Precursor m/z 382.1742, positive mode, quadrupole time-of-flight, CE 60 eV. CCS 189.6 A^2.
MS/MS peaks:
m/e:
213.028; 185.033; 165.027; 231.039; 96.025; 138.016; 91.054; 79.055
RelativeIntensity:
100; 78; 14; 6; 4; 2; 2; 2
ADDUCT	[M+H]+
FORMULA	C19H22F3N3O2
NAME	1-(propan-2-yl)-2-[2-(trifluoromethyl)imidazo[1,2-a]pyridine-8-carbonyl]-7-oxa-2-azaspiro[3.5]nonane
SMILES	CC(C)C1N(C(=O)c2cccn3cc(C(F)(F)F)nc23)CC12CCOCC2
